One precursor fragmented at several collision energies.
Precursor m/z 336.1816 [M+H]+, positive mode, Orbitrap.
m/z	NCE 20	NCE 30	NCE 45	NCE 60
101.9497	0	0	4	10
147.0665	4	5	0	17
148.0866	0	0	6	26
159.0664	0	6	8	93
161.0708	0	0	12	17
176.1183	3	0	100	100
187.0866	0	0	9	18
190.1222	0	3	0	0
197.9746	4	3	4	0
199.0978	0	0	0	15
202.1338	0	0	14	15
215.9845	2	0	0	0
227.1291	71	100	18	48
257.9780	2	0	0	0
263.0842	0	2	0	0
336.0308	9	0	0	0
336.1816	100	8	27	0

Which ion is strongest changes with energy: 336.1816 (C19H22N5O+) at the low end, 176.1183 (C10H14N3+) at the high end.
Fragments: 202.1338 C12H16N3+; 187.0866 C11H11N2O+; 176.1183 C10H14N3+; 161.0708 C9H9N2O+; 159.0664 C8H7N4+; 148.0866 C8H10N3+
Formula: C19H21N5O
Name: 4-[4-(1,3-benzoxazol-2-yl)piperazin-1-yl]-5,6,7,8-tetrahydroquinazoline
Smiles: c1ccc2oc(N3CCN(c4ncnc5c4CCCC5)CC3)nc2c1
